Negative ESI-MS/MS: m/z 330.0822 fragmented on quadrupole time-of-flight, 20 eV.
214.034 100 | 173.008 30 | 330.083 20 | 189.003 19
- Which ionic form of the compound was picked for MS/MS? [M-H]-
- Which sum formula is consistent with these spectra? C14H18FNO5S
- Which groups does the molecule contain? carboxylic acid; sulfonamide; benzene ring; morpholine; aryl fluoride
- Putative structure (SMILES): C1(C)(C)CN(S(=O)(=O)c2ccc(C)c(F)c2)C(C(=O)O)CO1
- What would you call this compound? 4-(3-fluoro-4-methylbenzenesulfonyl)-6,6-dimethylmorpholine-3-carboxylic acid
